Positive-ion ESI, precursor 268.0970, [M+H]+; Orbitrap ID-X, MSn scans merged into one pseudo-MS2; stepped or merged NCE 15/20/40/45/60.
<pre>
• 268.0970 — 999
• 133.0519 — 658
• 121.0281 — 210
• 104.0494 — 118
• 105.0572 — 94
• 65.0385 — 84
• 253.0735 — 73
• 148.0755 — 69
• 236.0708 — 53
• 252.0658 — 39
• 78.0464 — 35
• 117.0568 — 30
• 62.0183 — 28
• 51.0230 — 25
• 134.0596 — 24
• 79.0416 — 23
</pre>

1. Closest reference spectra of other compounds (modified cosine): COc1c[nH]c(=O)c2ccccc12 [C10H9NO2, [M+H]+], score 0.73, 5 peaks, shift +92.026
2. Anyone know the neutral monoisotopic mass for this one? 267.0895
3. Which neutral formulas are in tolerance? C7H15FN5O3P (+0.3 ppm), C16H13NO3 (+0.7 ppm), C8H14F5NO3 (+1.3 ppm), C9H19ClN3O2P (-2.3 ppm), C11H16F3NOS (-2.8 ppm); 13 CHNOPSFCl formulas within 5 ppm
4. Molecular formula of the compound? C16H13NO3
5. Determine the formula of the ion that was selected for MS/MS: C16H14NO3+
6. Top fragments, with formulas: 253.0735 C15H11NO3+; 105.0572 C7H7N+; 104.0494 C7H6N+
7. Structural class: Flavonoids / O-methylated flavonoids
8. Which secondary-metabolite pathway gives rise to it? Shikimates and Phenylpropanoids / Flavonoids / Flavones
9. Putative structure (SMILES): COc1cccc(-c2cc(=O)c3ccccc3o2)c1N
10. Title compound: 2-(2-amino-3-methoxyphenyl)-4H-1-benzopyran-4-one
